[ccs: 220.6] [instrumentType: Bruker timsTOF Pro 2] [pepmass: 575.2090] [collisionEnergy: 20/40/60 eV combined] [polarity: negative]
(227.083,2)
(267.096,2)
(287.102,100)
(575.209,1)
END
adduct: [2M-H]-
formula: C13H15F3N2O2
smiles: CC1(C)C(C(F)(F)F)CCN1C(=O)c1cncc(O)c1
name: 5-[2,2-dimethyl-3-(trifluoromethyl)pyrrolidine-1-carbonyl]pyridin-3-ol
